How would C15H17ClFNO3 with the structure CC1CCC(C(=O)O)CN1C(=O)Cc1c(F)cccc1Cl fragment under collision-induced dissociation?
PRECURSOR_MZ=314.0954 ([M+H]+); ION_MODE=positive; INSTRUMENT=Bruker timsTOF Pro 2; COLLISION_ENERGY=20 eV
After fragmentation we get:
Large	144.103 [C7H14NO2+] 314.096 [C15H18ClFNO3+]
Medium	98.097 [C6H12N+] 126.092 [C7H12NO+] 143.007 [C7H5ClF+] 268.091 [C14H16ClFNO+] 296.085 [C15H16ClFNO2+]
